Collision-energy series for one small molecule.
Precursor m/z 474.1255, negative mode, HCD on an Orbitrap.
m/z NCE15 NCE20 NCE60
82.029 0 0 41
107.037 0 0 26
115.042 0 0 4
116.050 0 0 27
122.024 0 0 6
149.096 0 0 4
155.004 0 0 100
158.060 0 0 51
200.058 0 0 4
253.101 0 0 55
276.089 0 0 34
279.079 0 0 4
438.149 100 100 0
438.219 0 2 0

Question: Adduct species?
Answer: [M+Cl]-
Question: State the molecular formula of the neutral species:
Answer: C23H25N3O4S
Question: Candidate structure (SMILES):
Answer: Cc1onc(-c2ccccc2)c1C(=O)Nc1ccc(S(=O)(=O)N2CCC(C)CC2)cc1
